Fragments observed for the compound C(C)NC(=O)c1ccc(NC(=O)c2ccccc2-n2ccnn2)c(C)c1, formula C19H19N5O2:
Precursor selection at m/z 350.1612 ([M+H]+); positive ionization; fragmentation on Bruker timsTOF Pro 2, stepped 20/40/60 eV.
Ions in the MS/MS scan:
-----
116.050   100 = C8H6N+
144.045   65 = C9H6NO+
305.103   38 = C17H13N4O2+
172.051   29 = C9H6N3O+
89.038   24 = C7H5+
322.156   21
143.061   20 = C9H7N2+
134.060   10 = C8H8NO+
277.098   6
104.026   6
251.118   5 = C16H15N2O+
118.065   5 = C8H8N+
106.065   4 = C7H8N+
91.054   4 = C7H7+
249.103   4 = C16H13N2O+
102.034   3 = C7H4N+
-----
Ion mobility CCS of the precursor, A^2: 177.8
